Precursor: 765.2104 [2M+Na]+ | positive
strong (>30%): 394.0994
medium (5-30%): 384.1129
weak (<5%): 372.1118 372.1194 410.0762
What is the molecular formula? C16H16F3N3O4
MS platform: Bruker timsTOF Pro 2
Energy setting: 20 eV
Collision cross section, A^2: 247.4
